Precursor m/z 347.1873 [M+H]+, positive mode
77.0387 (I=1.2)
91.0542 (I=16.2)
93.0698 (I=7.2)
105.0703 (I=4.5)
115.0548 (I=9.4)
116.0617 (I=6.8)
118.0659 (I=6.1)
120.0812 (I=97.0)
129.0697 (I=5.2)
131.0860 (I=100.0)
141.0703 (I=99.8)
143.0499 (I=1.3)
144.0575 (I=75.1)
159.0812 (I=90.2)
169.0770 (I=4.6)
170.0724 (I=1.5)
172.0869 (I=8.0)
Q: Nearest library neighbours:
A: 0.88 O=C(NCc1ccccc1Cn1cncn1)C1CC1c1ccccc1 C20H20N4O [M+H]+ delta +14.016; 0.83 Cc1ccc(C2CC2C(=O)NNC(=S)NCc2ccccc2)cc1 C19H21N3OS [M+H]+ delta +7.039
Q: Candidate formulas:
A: C14H28F2O7 (-0.8 ppm), C21H22N4O (+1.9 ppm), C15H27ClN4O3 (+8.2 ppm), C13H29ClF2N4S (+8.9 ppm); 45 CHNOPSFCl formulas within 10 ppm
Q: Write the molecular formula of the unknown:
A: C21H22N4O
Q: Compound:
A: 2-(2-methylphenyl)-N-({2-[(1H-1,2,4-triazol-1-yl)methyl]phenyl}methyl)cyclopropane-1-carboxamide
Q: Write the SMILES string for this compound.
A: Cc1ccccc1C1CC1C(=O)NCc1ccccc1Cn1cncn1
Q: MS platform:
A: Bruker timsTOF Pro 2
Q: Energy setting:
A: 40 eV
Q: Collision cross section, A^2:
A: 187.7
